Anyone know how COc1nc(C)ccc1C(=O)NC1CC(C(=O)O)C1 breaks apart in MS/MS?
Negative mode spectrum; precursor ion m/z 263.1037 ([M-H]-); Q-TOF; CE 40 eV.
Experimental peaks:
(92.0502 | 100)
(107.0380 | 15)
(108.0456 | 28)
(120.0458 | 29)
(122.0611 | 4)
(172.0649 | 14)
(177.0671 | 32)
(263.1036 | 4)
Collision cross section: 165.9
